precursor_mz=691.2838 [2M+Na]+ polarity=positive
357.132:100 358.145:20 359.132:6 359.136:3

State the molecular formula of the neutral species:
C16H22N4O2S
Parent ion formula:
C32H44N8NaO4S2+
Which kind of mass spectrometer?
Bruker timsTOF Pro 2
Which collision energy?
60 eV
Collision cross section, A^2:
254.2
